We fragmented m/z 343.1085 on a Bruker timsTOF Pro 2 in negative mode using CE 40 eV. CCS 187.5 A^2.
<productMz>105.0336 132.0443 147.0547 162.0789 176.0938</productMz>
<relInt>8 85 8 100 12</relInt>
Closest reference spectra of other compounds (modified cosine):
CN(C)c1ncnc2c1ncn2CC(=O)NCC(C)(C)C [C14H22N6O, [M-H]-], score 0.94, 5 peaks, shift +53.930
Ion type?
[M-H]-
State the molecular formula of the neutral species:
C16H17ClN6O
Q: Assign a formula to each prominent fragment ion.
176.0938 C8H10N5-; 162.0789 C7H8N5-; 132.0443 C8H6NO-
What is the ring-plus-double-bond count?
11
Does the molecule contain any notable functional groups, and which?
amide; benzene ring; imidazole; pyrimidine; aryl chloride
Which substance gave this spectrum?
N-(3-chloro-4-methylphenyl)-2-[6-(dimethylamino)-9H-purin-9-yl]acetamide
Write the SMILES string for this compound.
Cc1ccc(NC(=O)Cn2cnc3c(N(C)C)ncnc32)cc1Cl
